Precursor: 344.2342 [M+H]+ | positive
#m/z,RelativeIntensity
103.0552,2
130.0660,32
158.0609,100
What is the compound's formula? C20H29N3O2. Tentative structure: Cn1ccc2c(C(=O)N3CCN(CC(O)C(C)(C)C)CC3)cccc21. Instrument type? Bruker timsTOF Pro 2. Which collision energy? 40 eV. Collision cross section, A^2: 193.4.
